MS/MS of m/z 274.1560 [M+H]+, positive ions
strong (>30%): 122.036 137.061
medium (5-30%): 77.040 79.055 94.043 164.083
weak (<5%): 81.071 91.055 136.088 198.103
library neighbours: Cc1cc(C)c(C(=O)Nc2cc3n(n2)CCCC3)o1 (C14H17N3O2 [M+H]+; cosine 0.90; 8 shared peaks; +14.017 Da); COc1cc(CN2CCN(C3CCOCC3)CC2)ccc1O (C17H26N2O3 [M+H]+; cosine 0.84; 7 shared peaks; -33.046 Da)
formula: C15H19N3O2
precursor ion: C15H20N3O2+
fragments: 137.061 C8H9O2+, 122.036 C5H4N3O+, 77.040 C6H5+
groups: amide; furan; pyrazole
smiles: CCc1cc(C)c(C(=O)Nc2cc3n(n2)CCCC3)o1
name: 5-ethyl-3-methyl-N-{4H,5H,6H,7H-pyrazolo[1,5-a]pyridin-2-yl}furan-2-carboxamide
instrument: Bruker timsTOF Pro 2
collision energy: 60 eV
ccs: 168.9
